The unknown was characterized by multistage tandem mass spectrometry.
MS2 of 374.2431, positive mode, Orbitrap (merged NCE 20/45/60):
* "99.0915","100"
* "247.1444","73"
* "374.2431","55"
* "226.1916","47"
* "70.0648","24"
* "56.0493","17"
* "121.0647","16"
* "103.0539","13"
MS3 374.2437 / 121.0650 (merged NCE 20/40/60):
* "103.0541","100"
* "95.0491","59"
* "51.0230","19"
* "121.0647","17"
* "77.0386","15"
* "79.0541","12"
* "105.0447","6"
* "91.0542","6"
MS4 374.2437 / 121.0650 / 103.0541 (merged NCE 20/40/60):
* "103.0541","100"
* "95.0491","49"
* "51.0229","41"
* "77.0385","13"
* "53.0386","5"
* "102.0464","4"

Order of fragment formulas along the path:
C21H32N3O3+, minus C13H23N3O2 gives C8H9O+, minus H2O gives C8H7+
- What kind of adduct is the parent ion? [M+H]+
- Based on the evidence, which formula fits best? C21H31N3O3
- Proposed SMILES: O=C(CN1CCN(C(=O)C(O)Cc2ccccc2)CC1)N1CCCCCC1
